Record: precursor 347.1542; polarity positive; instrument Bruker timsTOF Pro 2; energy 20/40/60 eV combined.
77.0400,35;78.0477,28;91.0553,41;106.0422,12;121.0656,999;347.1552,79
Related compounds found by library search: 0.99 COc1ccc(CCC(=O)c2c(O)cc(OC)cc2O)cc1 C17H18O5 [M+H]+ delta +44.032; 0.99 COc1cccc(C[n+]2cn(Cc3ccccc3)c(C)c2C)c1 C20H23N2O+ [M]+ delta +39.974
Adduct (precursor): [M+H]+
Neutral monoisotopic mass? 346.1463
Molecular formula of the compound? C17H22N4O2S
What's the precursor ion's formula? C17H23N4O2S+
Major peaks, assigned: 121.0656 C8H9O+; 91.0553 C7H7+; 77.0400 C6H5+
Which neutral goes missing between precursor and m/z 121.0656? C9H14N4OS
Structure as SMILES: c1(OC)ccc(Cn2ccc(NC(=O)N3CCCSCC3)n2)cc1
